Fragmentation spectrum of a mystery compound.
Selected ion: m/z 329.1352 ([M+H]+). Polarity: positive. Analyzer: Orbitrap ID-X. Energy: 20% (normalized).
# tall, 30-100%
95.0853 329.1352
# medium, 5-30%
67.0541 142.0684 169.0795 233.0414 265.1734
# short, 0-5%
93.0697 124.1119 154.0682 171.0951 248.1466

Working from [M+H]+: M = 329.1352 - 1.0073 = 328.1279 Da.
There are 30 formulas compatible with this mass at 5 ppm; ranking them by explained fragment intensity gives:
C15H24N2O2S2 0.0 ppm, 100%
C13H18F2N6S -0.8 ppm, 92%
C12H22F2N2O4S +3.3 ppm, 85%
C10H19F3N6OS -4.2 ppm, 85%
C8H21FN8OS2 +4.7 ppm, 85%
Selected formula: C15H24N2O2S2 (error 0.0 ppm, RDBE 5).
Major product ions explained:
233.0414 C8H13N2O2S2+, loss of C7H12
171.0951 C8H15N2S+, loss of C7H10O2S
169.0795 C8H13N2S+, loss of C7H12O2S
154.0682 C8H12NS+, loss of C7H13NO2S
142.0684 C7H12NS+, loss of C8H13NO2S
95.0853 C7H11+, loss of C8H14N2O2S2
67.0541 C5H7+, loss of C10H18N2O2S2
Give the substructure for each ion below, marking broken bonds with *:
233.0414 *S(=O)(=O)NCCc1csc(C(C)C)n1
171.0951 *NCCc1csc(C(C)C)n1
169.0795 *NCCc1csc(C(C)C)n1
154.0682 *CCc1csc(C(C)C)n1
Solution: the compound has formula C15H24N2O2S2 and SMILES CC(C)c1nc(CCNS(=O)(=O)CC2CC3(CC3)C2)cs1.
